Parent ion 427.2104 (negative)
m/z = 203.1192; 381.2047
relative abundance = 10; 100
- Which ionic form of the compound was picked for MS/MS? [M+HCOO]-
- Calc. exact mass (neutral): 382.2117
- Empirical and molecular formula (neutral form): C20H26N6O2
- Identify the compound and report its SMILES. C1CCCN(Cc2cccc(NC(=O)NC3CCc4nnc(C)n4C3)c2)C1=O
- MS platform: Orbitrap ID-X
- Collision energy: NCE 15
